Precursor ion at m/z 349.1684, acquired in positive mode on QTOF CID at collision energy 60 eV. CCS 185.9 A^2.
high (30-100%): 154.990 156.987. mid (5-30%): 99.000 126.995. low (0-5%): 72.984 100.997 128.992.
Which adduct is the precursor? [M+H]+
Neutral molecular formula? C19H25ClN2O2
Output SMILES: CN1C2CCC1CN(C(=O)c1ccc(OC3CCC3)cc1Cl)CC2
